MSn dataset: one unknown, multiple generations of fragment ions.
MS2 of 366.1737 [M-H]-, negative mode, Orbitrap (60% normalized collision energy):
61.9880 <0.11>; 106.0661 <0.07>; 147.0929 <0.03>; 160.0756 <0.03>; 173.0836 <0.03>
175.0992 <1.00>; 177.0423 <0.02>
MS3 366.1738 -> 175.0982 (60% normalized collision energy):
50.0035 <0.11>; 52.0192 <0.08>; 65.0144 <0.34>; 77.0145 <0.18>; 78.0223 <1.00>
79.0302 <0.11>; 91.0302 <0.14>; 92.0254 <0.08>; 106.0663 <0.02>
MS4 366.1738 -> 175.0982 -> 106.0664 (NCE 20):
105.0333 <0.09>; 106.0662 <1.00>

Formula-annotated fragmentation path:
C20H21FN5O- -(C11H10FNO)-> C9H11N4-
- What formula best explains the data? C20H22FN5O
- Which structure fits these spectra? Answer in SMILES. CC(C)c1nnc2ccc(NC(=O)NC3CC(c4cccc(F)c4)C3)cn12
